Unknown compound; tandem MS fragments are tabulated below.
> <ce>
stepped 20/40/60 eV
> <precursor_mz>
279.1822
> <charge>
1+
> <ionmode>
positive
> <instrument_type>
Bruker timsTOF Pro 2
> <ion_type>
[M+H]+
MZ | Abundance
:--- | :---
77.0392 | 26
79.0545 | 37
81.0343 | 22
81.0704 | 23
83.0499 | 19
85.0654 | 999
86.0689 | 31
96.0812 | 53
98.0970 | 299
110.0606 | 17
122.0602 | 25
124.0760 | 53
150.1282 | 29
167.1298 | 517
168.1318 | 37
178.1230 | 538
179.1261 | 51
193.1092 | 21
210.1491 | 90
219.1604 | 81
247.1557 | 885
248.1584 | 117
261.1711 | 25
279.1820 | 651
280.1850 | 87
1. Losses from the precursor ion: CH4O (methanol) to 247.1557
2. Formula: C14H22N4O2
3. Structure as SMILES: C(=O)(N1CCCC(Cn2cncn2)C1)C1(OC)CCC1
